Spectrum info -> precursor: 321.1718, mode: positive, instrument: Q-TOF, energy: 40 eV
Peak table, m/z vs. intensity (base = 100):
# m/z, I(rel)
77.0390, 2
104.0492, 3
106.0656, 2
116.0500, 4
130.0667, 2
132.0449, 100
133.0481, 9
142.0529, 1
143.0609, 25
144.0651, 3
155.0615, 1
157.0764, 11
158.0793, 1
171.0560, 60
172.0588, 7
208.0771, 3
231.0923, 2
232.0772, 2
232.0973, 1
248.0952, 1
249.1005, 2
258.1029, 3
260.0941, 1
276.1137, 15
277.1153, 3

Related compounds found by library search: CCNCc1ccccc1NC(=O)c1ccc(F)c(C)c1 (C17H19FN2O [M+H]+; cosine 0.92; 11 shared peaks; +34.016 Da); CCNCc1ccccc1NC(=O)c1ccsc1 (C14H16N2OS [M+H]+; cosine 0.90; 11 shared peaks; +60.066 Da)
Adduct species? [M+H]+
Monoisotopic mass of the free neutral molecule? 320.1637
Neutral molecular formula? C19H20N4O
Identify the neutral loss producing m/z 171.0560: C9H14N2
Which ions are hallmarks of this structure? 77.0390 = phenyl
SMILES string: CCNCc1ccccc1NC(=O)c1cccc(-n2cccn2)c1
